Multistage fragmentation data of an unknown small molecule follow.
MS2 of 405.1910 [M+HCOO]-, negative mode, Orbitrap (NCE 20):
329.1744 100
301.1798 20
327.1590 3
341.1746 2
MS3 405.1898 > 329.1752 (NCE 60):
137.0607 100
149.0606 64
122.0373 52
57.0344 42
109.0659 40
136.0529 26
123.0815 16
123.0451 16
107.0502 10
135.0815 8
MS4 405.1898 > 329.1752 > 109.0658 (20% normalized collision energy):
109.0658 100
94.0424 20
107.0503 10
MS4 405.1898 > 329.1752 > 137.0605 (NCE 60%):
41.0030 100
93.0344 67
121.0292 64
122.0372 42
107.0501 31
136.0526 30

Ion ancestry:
C22H29O7- -(C2H4O3)-> C20H25O4- -(C13H16O3)-> C7H9O-
C22H29O7- -(C2H4O3)-> C20H25O4- -(C12H16O2)-> C8H9O2-
Formula: C21H28O5
Class: Steroids and steroid derivatives / Hydroxysteroids
Np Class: Terpenoids > Steroids
Smiles: CC12CCC(=O)C=C1CCC1C2C(=O)CC2(C)C1CCC2(O)C(=O)CO
Name: cortisone
